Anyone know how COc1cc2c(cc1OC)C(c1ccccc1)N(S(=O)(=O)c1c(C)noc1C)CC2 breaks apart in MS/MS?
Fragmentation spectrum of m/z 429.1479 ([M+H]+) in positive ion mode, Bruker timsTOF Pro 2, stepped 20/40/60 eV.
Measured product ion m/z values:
tall, 30-100%:
91.055 [C7H7+]; 165.091 [C10H13O2+]; 253.123 [C17H17O2+]
medium, 5-30%:
97.053 [C5H7NO+]; 150.068 [C9H10O2+]; 189.033; 222.104 [C16H14O+]; 268.134 [C17H18NO2+]; 351.102 [C16H19N2O5S+]; 429.148 [C22H25N2O5S+]
